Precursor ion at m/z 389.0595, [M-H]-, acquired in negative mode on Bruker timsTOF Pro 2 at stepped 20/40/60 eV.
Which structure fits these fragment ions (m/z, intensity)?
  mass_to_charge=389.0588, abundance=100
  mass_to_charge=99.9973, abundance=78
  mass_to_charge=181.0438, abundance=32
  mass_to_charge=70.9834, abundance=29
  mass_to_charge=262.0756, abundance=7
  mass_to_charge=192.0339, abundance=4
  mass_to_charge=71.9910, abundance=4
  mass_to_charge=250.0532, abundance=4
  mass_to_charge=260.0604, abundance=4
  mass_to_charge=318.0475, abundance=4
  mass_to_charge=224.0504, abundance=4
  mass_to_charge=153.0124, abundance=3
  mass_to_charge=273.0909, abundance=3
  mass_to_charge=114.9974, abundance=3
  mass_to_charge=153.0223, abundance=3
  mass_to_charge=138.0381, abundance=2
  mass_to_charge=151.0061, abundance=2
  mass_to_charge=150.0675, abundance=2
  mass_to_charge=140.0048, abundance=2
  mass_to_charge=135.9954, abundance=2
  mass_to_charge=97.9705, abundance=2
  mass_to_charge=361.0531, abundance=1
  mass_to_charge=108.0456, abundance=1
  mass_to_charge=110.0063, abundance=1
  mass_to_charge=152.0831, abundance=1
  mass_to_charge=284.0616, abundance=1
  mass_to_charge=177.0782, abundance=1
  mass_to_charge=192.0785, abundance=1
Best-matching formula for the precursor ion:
C16H14ClN6O2S-
Determine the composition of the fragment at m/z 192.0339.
C9H7ClN3-
Which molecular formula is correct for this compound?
C16H15ClN6O2S
List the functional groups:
urea, benzene ring, piperidine, aryl chloride
Structure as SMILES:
O=C(Nc1cnns1)N1CCCC(c2nc(-c3ccc(Cl)cc3)no2)C1
